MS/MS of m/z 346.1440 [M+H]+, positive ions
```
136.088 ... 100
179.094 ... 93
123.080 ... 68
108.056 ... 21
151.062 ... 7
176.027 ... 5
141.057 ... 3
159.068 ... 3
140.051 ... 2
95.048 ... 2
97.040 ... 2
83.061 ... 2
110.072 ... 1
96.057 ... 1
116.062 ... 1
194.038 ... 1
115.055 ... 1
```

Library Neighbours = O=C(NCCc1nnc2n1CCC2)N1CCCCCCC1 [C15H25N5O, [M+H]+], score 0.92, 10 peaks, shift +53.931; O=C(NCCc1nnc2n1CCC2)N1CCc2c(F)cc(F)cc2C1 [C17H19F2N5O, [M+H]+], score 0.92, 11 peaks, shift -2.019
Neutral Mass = 345.1356
Formula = C17H20ClN5O
Fragments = 179.094 C8H11N4O+; 176.027 C10H7ClN+; 151.062 C6H7N4O+; 136.088 C7H10N3+; 108.056 C5H6N3+
Smiles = O=C(NCCc1nnc2n1CCC2)N1CCc2ccc(Cl)cc2C1
Name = 7-chloro-N-(2-{5H,6H,7H-pyrrolo[2,1-c][1,2,4]triazol-3-yl}ethyl)-1,2,3,4-tetrahydroisoquinoline-2-carboxamide
Instrument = Bruker timsTOF Pro 2
Collision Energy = 60 eV
Ccs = 187.9
